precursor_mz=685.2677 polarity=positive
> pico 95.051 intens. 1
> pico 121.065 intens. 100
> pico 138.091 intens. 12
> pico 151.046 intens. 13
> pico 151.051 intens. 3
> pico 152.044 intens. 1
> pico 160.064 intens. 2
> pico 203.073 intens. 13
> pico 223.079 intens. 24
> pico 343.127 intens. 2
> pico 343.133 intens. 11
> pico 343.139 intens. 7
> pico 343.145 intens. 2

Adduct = [2M+H]+
Formula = C15H17F3N4O2
Fragments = 223.079 C10H9F2N4+, 151.051 C7H7N2O2+, 138.091 C8H12NO+, 121.065 C8H9O+
Groups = urea, furan, pyrazole, trifluoromethyl
Smiles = Cn1cc(CNC(=O)NC2CCCc3occc32)c(C(F)(F)F)n1
Name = 3-{[1-methyl-3-(trifluoromethyl)-1H-pyrazol-4-yl]methyl}-1-(4,5,6,7-tetrahydro-1-benzofuran-4-yl)urea
Instrument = Bruker timsTOF Pro 2
Collision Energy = 40 eV
Ccs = 250.8
